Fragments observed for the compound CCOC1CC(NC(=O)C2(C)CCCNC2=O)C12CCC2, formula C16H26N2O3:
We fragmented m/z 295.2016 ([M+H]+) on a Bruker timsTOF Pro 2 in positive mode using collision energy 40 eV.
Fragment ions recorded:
77.039:23[C6H5+] 83.086:4[C6H11+] 84.081:100[C5H10N+] 91.054:25[C7H7+] 93.070:25[C7H9+] 96.079:4[C6H10N+] 110.097:55[C7H12N+] 112.076:40[C6H10NO+] 118.065:5[C8H8N+] 136.077:8[C8H10NO+] 203.155:6[C13H19N2+]
